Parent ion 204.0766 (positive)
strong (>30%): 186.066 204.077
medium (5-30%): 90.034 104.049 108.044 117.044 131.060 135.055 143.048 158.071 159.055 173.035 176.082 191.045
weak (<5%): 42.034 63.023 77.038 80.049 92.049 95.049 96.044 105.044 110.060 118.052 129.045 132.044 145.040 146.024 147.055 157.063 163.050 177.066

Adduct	[M+H]+
Neutral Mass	203.0695
Candidate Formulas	C10H9N3O2 (-0.8 ppm), C7H13ClF3N (+2.3 ppm), C5H10ClN7 (+3.5 ppm)
Formula	C10H9N3O2
Fragments	186.066 C10H8N3O+; 176.082 C9H10N3O+; 158.071 C9H8N3+; 143.048 C8H5N3+; 90.034 C6H4N+
Smiles	n1(C)cc(-c2ncccc2C(=O)O)cn1
Instrument	Orbitrap ID-X
Collision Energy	NCE 20/30/60 merged
